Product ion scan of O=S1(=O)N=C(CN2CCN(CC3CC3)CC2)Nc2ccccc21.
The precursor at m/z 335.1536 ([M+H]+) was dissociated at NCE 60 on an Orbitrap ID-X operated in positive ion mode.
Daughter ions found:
STRONG (30-100%): [55.054 [C4H7+]	70.065 [C4H8N+]	99.091 [C5H11N2+]]
MEDIUM (5-30%): [44.049 [C2H6N+]	56.049 [C3H6N+]	82.065 [C5H8N+]	84.068 [C4H8N2+]	97.076 [C5H9N2+]	98.084 [C5H10N2+]	110.096 [C7H12N+]	124.099 [C7H12N2+]	153.139 [C9H17N2+]]
